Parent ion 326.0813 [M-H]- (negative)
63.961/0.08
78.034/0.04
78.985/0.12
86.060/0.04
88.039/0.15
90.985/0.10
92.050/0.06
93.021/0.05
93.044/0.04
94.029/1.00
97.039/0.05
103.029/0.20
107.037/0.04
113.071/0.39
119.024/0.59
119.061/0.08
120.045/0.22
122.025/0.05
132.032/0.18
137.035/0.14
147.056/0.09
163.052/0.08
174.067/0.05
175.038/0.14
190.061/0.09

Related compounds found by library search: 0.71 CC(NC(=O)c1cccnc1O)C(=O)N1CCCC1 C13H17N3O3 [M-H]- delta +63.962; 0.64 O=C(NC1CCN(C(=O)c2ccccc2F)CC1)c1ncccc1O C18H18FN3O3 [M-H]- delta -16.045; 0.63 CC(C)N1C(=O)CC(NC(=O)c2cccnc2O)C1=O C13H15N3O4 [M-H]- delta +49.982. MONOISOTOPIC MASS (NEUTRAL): 327.0889. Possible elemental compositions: C13H17N3O5S (-1.0 ppm), C11H11F2N7O3 (-1.7 ppm), C8H17F4N3O4S (+3.0 ppm), C18H14FNO4 (-6.4 ppm), C11H20ClFN3O3P (-8.9 ppm); 67 CHNOPSFCl formulas within 10 ppm. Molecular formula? C13H17N3O5S. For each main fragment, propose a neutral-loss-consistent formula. 147.056 C8H7N2O-, 137.035 C6H5N2O2-, 119.024 C6H3N2O-, 113.071 C5H9N2O-, 103.029 C6H3N2-, 94.029 C5H4NO-, 90.985 C2H3O2S-, 78.985 CH3O2S-. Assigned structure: CC(NC(=O)c1cccnc1O)C(=O)N1CCS(=O)(=O)CC1. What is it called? N-[1-(1,1-dioxo-1lambda6-thiomorpholin-4-yl)-1-oxopropan-2-yl]-2-hydroxypyridine-3-carboxamide. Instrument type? Bruker timsTOF Pro 2. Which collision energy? 60 eV. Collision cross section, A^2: 181.5.
